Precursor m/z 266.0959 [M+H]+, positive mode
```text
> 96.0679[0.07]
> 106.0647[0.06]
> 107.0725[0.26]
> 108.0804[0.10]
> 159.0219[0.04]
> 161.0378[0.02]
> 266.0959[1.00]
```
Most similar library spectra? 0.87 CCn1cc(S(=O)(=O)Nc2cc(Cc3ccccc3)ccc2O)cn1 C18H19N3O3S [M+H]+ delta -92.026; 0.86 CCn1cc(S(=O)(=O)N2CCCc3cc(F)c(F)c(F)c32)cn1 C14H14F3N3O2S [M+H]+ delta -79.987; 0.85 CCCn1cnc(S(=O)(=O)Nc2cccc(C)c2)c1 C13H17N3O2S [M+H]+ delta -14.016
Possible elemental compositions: C12H15N3O2S (+0.5 ppm), C9H16FN3O3S (-3.8 ppm), C7H10F3N7O (-4.8 ppm); 11 CHNOPSFCl formulas within 5 ppm
Elemental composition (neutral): C12H15N3O2S
Major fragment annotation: 108.0804 C7H10N+, 107.0725 C7H9N+, 96.0679 C5H8N2+
Neutral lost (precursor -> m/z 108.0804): C5H6N2O2S
Elucidated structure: Cc1n[nH]c(C)c1S(=O)(=O)N(C)c1ccccc1
MS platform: Orbitrap ID-X
Collision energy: 20% (normalized)
